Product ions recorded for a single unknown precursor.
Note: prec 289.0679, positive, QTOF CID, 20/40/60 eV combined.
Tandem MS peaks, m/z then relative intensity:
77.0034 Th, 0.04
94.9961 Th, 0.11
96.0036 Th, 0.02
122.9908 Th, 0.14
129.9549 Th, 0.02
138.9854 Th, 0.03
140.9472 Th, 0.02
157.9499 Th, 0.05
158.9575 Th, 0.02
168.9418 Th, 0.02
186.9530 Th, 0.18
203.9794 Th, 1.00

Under [M+H]+, neutral M equals 289.0679 - 1.0073 = 288.0606 Da.
55 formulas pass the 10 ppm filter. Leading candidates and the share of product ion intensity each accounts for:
C9H16ClF2N2O2P +0.1 ppm, 97%
C11H16N2O3S2 +1.4 ppm, 100%
C11H14ClFN4S -1.9 ppm, 92%
C9H13N4O5P -6.0 ppm, 89%
The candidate C11H16N2O3S2 wins on explained fragment intensity; error +1.4 ppm, RDBE 5.
How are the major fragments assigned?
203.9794 C6H6NO3S2+, loss of C5H11N
186.9530 C6H3O3S2+, loss of C5H14N2
157.9499 C5H2O2S2+, loss of C6H15N2O
122.9908 C6H3OS+, loss of C5H14N2O2S
94.9961 C5H3S+, loss of C6H14N2O3S
77.0034 C5HO+, loss of C6H16N2O2S2
Fragment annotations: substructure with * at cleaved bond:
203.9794 *C(=O)c1sc(S(N)(=O)=O)cc1C
186.9530 *C(=O)c1sc(S(*)(=O)=O)cc1C
157.9499 *c1sc(S(*)(=O)=O)cc1C
122.9908 *C(=O)c1sc(*)cc1C
Taken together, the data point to CCN(C(=O)c1sc(S(N)(=O)=O)cc1C)C1CC1 (C11H16N2O3S2).
Exact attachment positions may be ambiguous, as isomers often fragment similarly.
